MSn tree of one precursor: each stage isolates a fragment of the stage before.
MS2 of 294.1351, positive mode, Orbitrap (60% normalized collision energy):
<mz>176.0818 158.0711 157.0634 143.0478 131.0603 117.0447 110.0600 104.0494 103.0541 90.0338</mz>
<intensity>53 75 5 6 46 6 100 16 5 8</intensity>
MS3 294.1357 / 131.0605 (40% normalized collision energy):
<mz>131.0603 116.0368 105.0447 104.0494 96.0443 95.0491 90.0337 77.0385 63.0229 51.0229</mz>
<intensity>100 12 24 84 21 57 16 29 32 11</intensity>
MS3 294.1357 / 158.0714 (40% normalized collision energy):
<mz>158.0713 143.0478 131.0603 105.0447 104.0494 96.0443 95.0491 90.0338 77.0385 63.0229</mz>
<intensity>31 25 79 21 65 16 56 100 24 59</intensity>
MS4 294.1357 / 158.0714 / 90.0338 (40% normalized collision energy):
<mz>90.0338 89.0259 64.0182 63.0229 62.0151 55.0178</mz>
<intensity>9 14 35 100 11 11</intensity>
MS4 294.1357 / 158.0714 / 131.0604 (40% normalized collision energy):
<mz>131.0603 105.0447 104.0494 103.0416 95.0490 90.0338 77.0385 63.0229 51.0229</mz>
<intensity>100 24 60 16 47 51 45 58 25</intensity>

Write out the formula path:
C16H16N5O+, minus C7H8N2O gives C9H8N3+, minus C3H4N2 gives C6H4N+
C16H16N5O+, minus C7H8N2O gives C9H8N3+, minus CHN gives C8H7N2+
Adduct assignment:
[M+H]+
What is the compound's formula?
C16H15N5O
Can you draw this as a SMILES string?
Cn1cc(-c2cncc(C(=O)Nc3ccnc(C)c3)c2)cn1
